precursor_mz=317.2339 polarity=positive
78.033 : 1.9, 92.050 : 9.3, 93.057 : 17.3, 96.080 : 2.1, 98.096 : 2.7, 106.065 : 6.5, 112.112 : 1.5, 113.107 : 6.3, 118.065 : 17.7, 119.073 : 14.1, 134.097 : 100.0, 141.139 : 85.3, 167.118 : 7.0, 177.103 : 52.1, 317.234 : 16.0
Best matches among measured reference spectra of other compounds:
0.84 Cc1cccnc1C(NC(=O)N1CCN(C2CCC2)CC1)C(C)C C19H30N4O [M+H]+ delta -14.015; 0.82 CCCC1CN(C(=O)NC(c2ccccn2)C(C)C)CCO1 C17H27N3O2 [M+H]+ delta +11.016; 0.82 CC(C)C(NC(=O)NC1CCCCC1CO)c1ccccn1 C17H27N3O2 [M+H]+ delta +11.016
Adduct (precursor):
[M+H]+
Formula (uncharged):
C18H28N4O
Determine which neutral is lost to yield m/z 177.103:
C8H16N2
Identify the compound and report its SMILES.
CC(C)C(NC(=O)N1CCC2CCC(C1)N2C)c1ccccn1
Instrument:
Bruker timsTOF Pro 2
CE:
20/40/60 eV combined
CCS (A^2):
176.5
